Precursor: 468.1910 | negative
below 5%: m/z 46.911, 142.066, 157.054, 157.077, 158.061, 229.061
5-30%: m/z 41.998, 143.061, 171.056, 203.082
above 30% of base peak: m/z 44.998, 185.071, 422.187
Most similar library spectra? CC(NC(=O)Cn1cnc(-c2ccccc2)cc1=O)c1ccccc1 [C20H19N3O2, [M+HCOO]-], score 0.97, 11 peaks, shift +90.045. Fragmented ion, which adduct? [M+HCOO]-. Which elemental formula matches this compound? C27H25N3O2. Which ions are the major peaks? 422.187 C27H24N3O2-, 185.071 C11H9N2O-, 171.056 C10H7N2O-, 158.061 C10H8NO-, 157.077 C10H9N2-, 143.061 C9H7N2-, 142.066 C10H8N-, 41.998 CNO-. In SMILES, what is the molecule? O=C(Cn1cnc(-c2ccccc2)cc1=O)NCCC(c1ccccc1)c1ccccc1. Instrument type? Orbitrap ID-X. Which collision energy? merged NCE 15/20/60.
